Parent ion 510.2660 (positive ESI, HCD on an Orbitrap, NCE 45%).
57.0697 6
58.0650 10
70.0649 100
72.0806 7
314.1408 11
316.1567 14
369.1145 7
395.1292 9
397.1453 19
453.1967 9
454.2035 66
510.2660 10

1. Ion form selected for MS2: [M+H]+
2. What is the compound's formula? C26H35N7O2S
3. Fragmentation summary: 454.2035 C22H28N7O2S+; 453.1967 C22H27N7O2S+; 397.1453 C19H21N6O2S+; 395.1292 C19H19N6O2S+; 316.1567 C19H18N5+; 314.1408 C19H16N5+; 70.0649 C4H8N+; 58.0650 C3H8N+
4. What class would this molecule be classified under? Organoheterocyclic compounds > Diazinanes > Piperazines
5. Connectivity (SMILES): Cc1cnc(Nc2ccc(N3CCN(C)CC3)cc2)nc1Nc1cccc(S(=O)(=O)NC(C)(C)C)c1
